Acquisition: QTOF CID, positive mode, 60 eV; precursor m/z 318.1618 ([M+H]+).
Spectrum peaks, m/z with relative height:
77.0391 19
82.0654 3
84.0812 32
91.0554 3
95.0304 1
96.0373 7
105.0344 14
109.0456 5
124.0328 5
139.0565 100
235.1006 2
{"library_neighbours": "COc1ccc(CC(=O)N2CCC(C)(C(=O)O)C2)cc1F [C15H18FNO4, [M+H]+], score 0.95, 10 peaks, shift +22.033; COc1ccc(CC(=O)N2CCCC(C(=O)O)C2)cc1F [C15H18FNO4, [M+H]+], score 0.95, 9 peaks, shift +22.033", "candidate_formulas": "C17H20FN3O2 (+1.8 ppm), C11H25ClFN3O4 (+8.7 ppm), C14H24FN3O2S (-8.8 ppm), C15H19F4N3 (+9.5 ppm), C12H18F3N7 (-9.6 ppm); 29 CHNOPSFCl formulas within 10 ppm", "formula": "C17H20FN3O2", "diagnostic_ions": "109.0456 = fluorobenzyl, 77.0391 = phenyl", "smiles": "COc1ccc(CC(=O)N2CCCC2Cn2cccn2)cc1F"}
